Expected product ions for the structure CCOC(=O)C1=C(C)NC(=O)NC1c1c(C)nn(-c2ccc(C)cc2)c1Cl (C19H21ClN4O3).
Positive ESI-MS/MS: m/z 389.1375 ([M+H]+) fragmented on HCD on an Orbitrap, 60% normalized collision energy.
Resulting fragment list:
130.065 27
131.073 48
137.034 31 (C6H5N2O2+)
144.080 13
155.045 37 (C6H7N2O3+)
156.068 22 (C10H8N2+)
167.037 23
170.084 8 (C11H10N2+)
171.091 67 (C11H11N2+)
172.099 35 (C11H12N2+)
192.045 7
195.091 11
207.068 100 (C11H12ClN2+)
236.118 17 (C15H14N3+)
264.113 11 (C16H14N3O+)
